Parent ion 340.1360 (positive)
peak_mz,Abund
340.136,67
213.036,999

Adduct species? [M+H]+. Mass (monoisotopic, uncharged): 339.1286. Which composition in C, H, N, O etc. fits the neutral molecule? C12H25N3O4S2. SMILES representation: CCC(C)(C)CNC(=O)N1CCS(=O)(=NS(C)(=O)=O)CC1. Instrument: Orbitrap ID-X. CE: 15% (normalized).
